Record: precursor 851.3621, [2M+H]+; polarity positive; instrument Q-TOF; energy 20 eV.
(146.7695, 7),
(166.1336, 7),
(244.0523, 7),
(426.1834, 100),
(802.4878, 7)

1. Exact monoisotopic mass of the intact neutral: 425.1773
2. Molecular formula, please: C23H27N3O3S
3. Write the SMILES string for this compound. COc1cc2c(cc1OC)C(c1cccs1)N(C(=O)CCc1cn(C)nc1C)CC2
